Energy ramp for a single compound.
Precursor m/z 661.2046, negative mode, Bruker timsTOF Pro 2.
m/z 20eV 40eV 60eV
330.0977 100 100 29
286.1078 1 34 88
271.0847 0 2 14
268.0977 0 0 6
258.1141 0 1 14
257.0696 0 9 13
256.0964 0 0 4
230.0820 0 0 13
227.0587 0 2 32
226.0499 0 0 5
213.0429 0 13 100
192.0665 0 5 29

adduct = [2M-H]-
fragments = 330.0977 C17H16NO6-; 286.1078 C16H16NO4-; 258.1141 C15H16NO3-; 230.0820 C13H12NO3-; 192.0665 C10H10NO3-
formula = C17H17NO6
smiles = Cc1oc(CNC(=O)c2ccc3c(c2)OCCCO3)cc1C(=O)O
